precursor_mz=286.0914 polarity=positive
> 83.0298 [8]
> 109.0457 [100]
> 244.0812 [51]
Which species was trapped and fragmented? [M+H]+. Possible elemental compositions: C13H16FNO3S (+2.2 ppm), C9H15F3N3O2P (-4.5 ppm), C8H17ClFN5OS (+5.2 ppm), C13H19NO2S2 (-5.6 ppm); 27 CHNOPSFCl formulas within 10 ppm. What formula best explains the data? C13H16FNO3S. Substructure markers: 109.0457 = fluorobenzyl. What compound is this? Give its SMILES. C1C(N(Cc2ccccc2F)C(C)=O)CCS1(=O)=O. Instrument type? Bruker timsTOF Pro 2. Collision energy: 20/40/60 eV combined. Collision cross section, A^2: 156.7.
